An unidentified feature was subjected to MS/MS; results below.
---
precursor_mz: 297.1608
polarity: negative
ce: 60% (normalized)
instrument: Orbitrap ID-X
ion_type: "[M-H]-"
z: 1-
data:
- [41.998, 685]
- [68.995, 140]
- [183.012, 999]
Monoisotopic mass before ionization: 298.1681
Precursor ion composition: C18H21N2O2-
Major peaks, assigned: 41.998 CNO-
What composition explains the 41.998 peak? CNO-
Seeing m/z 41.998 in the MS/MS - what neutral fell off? C17H21NO
Any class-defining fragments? 41.998 = cyanate
Which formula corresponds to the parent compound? C18H22N2O2
Unsaturation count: 9
functional_groups: amide; benzene ring
Inferred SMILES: Cc1noc(C)c1CNC(=O)CC1CCCc2ccccc21
